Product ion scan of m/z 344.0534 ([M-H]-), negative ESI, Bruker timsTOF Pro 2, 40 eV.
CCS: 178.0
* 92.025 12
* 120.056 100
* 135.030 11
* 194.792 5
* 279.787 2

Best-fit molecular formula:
C13H11ClF3N5O
Note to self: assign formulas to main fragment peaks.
135.030 C5H3N4O-; 120.056 C6H6N3-; 92.025 C4H2N3-
Structural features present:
amide, pyridine, trifluoromethyl, aryl chloride
Proposed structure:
O=C(NC1(c2nnc[nH]2)CCC1)c1ncc(C(F)(F)F)cc1Cl
Name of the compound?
3-chloro-N-[1-(4H-1,2,4-triazol-3-yl)cyclobutyl]-5-(trifluoromethyl)pyridine-2-carboxamide
